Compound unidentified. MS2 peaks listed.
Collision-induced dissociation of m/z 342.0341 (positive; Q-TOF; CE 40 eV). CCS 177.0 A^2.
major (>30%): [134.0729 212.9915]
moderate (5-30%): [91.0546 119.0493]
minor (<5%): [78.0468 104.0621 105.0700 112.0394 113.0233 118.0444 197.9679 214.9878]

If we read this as [M+H]+, the neutral should be 342.0341 - 1.0073 = 341.0268 Da.
The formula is C14H16BrNO4 (+1.6 ppm, RDBE 7).
Fragments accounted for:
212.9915 C9H10BrO+, loss of C5H7NO3
197.9679 C8H7BrO+, loss of C6H10NO3
134.0729 C9H10O+, loss of C5H7BrNO3
112.0394 C5H6NO2+, loss of C9H11BrO2
91.0546 C7H7+, loss of C7H10BrNO4; benzyl/tropylium
Fragment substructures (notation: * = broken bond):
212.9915 *C(C)c1ccc(OC)c(Br)c1
134.0729 *c1cc(C(*)C)ccc1OC
112.0394 *NC(=O)C1CC1C(*)=O
So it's COc1ccc(C(C)NC(=O)C2CC2C(=O)O)cc1Br, which fits C14H16BrNO4.
